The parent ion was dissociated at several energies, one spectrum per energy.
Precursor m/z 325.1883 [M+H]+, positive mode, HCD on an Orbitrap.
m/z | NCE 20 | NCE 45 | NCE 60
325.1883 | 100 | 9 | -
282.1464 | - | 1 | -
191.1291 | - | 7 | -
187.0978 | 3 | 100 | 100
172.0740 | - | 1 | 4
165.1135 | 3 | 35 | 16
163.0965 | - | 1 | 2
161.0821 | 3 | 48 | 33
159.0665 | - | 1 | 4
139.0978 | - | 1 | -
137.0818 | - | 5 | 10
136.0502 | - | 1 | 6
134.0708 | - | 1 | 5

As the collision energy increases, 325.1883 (C16H21N8+) gives way to 187.0978 (C10H11N4+) as the dominant ion.
{"fragments": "187.0978 C10H11N4+; 165.1135 C8H13N4+; 161.0821 C8H9N4+", "formula": "C16H20N8", "smiles": "CCNc1nccc(N2CCN(c3nccn4nccc34)CC2)n1"}
